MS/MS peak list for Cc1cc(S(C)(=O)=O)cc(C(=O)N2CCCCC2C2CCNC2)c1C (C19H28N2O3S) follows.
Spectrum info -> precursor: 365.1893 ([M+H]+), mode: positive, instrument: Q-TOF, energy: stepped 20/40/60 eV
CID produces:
77.039 29
84.081 59
91.054 38
103.055 31
104.062 54
121.065 303
183.048 254
211.043 869
213.041 65
365.190 999
Ion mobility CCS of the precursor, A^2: 194.2
